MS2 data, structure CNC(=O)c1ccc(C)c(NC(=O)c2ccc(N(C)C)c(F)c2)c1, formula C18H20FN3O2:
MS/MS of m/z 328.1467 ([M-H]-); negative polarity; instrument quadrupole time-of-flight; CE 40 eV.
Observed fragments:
30-100%: 132.0457 [C8H6NO-], 312.1159 [C17H15FN3O2-], 189.0673 [C10H9N2O2-], 294.1053 [C17H13FN3O-], 138.0722 [C8H9FN-]
5-30%: 118.0661 [C8H8N-], 295.1119 [C17H14FN3O-], 310.1370 [C18H17FN3O-], 328.1476 [C18H19FN3O2-]
0-5%: 75.0251, 122.0405 [C7H5FN-], 298.0989 [C16H13FN3O2-]
Ion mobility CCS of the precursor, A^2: 187.8
